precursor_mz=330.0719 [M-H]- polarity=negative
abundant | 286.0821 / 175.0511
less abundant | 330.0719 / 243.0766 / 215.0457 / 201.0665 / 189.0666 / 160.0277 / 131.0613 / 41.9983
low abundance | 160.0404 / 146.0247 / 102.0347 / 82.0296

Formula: C15H13N3O6
Precursor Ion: C15H12N3O6-
Smiles: O=C(O)CNc1cccc2c1C(=O)N(C1CCC(=O)NC1=O)C2=O
Name: Thalidomide-NH-CH2-COOH
Instrument: Orbitrap ID-X, MSn scans merged into one pseudo-MS2
Collision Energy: stepped or merged NCE 15/20/40/60
